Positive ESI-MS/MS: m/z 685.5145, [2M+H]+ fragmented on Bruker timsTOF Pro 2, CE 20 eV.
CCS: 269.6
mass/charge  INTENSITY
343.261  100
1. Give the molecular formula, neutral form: C19H30N6
2. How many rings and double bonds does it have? 8
